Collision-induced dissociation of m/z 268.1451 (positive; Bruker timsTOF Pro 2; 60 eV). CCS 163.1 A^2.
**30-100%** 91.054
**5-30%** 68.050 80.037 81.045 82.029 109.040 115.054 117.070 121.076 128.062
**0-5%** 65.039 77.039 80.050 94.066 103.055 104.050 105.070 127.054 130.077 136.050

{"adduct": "[M+H]+", "formula": "C16H17N3O", "smiles": "O=C(c1ccnnc1)N1CCC(Cc2ccccc2)C1", "name": "4-(3-benzylpyrrolidine-1-carbonyl)pyridazine"}
